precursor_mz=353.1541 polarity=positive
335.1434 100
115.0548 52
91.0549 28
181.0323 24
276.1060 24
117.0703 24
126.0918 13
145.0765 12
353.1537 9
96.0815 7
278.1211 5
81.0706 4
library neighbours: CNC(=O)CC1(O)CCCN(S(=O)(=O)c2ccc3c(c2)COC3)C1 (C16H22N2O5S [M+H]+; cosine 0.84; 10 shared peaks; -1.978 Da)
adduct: [M+H]+
neutral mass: 352.1457
candidate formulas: C25H20O2 (+1.4 ppm), C17H24N2O4S (+3.3 ppm), C19H22F2O4 (-5.1 ppm); 67 CHNOPSFCl formulas within 10 ppm
formula: C17H24N2O4S
fragments: 335.1434 C17H23N2O3S+; 115.0548 C9H7+; 91.0549 C7H7+
smiles: CNC(=O)CC1(O)CCCN(S(=O)(=O)c2ccc(C3CC3)cc2)C1
instrument: Bruker timsTOF Pro 2
collision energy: 20/40/60 eV combined
ccs: 182.6
